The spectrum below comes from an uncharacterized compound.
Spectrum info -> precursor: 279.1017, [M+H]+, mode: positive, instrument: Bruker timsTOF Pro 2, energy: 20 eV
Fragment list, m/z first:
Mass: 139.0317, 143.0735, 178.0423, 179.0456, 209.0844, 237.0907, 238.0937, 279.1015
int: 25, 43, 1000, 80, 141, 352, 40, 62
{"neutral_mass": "278.0934", "precursor_ion": "C13H16ClN4O+", "fragments": "237.0907 C11H14ClN4+", "neutral_losses": "C2H2O (ketene) to 237.0907", "formula": "C13H15ClN4O", "rdbe": "8", "groups": "amide; benzene ring; aryl chloride", "smiles": "CC(=O)N(C)Cc1cn(-c2ccc(Cl)cc2C)nn1"}
